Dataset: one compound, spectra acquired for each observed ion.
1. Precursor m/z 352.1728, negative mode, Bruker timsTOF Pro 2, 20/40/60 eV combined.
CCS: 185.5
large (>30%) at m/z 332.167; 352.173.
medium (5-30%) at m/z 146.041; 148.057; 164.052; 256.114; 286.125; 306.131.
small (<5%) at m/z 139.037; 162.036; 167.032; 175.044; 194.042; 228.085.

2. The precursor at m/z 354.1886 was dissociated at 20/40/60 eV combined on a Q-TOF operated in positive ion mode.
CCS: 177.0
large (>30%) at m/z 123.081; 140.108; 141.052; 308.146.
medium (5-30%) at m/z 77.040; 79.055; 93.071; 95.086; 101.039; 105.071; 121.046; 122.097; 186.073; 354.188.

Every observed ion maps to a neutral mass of 353.1801 from 352.1728 as [M-H]-, 353.1813 from 354.1886 as [M+H]+.
1. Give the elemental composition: C19H25F2NO3
2. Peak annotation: from the [M+H]+ precursor, 308.146 C17H20F2NO2+, 186.073 C9H10F2NO+, 141.052 C8H7F2+, 140.108 C8H14NO+, 95.086 C7H11+
3. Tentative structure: CCOC1CC(NC(=O)CCc2cc(F)ccc2F)C12CCOCC2
